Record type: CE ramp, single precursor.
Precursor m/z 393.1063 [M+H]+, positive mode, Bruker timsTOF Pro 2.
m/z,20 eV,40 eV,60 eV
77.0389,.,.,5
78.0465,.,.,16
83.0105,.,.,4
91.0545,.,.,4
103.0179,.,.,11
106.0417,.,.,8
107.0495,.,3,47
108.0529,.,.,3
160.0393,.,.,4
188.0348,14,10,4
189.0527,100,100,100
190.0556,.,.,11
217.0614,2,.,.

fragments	189.0527 C9H8F3O+, 107.0495 C7H7O+, 103.0179 C7H3O+, 78.0465 C6H6+
formula	C19H15F3N2O4
smiles	CN1C(=O)c2ccc(C(=O)NCc3ccc(OCC(F)(F)F)cc3)cc2C1=O
